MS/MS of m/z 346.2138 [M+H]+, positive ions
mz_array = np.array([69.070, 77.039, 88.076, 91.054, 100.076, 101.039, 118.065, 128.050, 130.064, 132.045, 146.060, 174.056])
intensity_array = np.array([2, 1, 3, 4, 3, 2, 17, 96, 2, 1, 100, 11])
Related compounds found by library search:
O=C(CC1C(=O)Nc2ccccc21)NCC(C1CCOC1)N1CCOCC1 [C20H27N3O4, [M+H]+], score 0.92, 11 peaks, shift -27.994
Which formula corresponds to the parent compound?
C19H27N3O3
Ion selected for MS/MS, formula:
C19H28N3O3+
Assign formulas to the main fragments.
146.060 C9H8NO+; 128.050 C9H6N+; 118.065 C8H8N+
Which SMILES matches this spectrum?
CC(C)C(CNC(=O)C1CC(=O)Nc2ccccc21)N1CCOCC1
MS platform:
Bruker timsTOF Pro 2
Which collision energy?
60 eV
CCS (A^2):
177.1
